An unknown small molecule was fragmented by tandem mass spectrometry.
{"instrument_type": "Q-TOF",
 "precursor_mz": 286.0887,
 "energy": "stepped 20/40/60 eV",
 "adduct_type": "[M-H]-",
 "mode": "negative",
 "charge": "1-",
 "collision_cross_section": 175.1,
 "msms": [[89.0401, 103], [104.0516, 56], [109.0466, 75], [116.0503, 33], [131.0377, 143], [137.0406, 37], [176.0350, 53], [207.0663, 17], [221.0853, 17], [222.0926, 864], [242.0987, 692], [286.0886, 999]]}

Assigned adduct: [M-H]-. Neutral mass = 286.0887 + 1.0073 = 287.0960 Da.
Of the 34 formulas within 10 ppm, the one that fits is C16H14FNO3 (+0.7 ppm, RDBE 10).
Diagnostic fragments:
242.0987 C15H13FNO-, loss of carbon dioxide (CO2)
222.0926 C15H12NO-, loss of CHFO2
131.0377 C8H5NO-, loss of C8H8FO2
109.0466 C7H6F-, loss of C9H7NO3
89.0401 C7H5-, loss of C9H8FNO3
Output: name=3-{[(2-fluoro-5-methylphenyl)formamido]methyl}benzoic acid; formula=C16H14FNO3; smiles=Cc1ccc(F)c(C(=O)NCc2cccc(C(=O)O)c2)c1
